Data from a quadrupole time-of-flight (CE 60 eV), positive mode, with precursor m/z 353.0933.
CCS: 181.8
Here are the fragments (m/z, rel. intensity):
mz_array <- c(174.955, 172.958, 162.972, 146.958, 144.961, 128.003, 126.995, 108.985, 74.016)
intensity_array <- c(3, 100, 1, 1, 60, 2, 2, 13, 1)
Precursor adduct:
[M+H]+
Molecule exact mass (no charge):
352.0858
Looking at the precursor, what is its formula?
C16H19Cl2N4O+
Assign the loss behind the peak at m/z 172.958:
C9H16N4
So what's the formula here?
C16H18Cl2N4O
Enter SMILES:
O=C(c1ccc(Cl)cc1Cl)N1CCn2c(CC(C)C)nnc2C1
What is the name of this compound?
7-(2,4-dichlorobenzoyl)-3-(2-methylpropyl)-5H,6H,7H,8H-[1,2,4]triazolo[4,3-a]pyrazine
